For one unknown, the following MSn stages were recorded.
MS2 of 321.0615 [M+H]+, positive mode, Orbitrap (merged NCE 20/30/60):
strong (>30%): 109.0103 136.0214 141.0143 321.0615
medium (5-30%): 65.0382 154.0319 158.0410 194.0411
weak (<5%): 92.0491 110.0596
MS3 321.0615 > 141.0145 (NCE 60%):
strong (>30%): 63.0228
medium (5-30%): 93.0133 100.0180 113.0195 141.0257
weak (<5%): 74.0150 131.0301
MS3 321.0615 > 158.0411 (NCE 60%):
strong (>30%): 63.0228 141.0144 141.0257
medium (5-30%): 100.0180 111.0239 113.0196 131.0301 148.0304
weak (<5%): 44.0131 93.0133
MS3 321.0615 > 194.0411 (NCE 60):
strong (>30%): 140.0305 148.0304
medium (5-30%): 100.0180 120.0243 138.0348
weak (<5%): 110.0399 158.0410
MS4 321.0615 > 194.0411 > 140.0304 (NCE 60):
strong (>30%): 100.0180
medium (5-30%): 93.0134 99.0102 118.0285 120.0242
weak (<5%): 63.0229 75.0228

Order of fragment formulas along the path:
C14H11F2N4OS+ -(C7H8N4S)-> C7H3F2O+
C14H11F2N4OS+ -(C7H5N3S)-> C7H6F2NO+
{"formula": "C14H10F2N4OS", "smiles": "O=C(NCc1cn(-c2ccsc2)nn1)c1c(F)cccc1F"}
